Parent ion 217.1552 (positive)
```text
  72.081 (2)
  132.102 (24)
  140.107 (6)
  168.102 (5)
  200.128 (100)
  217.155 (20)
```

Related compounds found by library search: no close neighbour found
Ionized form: [M+H]+
Candidate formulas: C10H20N2O3 (+2.5 ppm)
What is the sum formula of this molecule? C10H20N2O3
Which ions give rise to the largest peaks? 200.128 C10H18NO3+, 168.102 C9H14NO2+, 140.107 C8H14NO+, 132.102 C6H14NO2+
Enter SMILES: COC(=O)C(C)(C)CNC(=O)CCCN
Which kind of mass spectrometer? Orbitrap ID-X
Which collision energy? 15% (normalized)
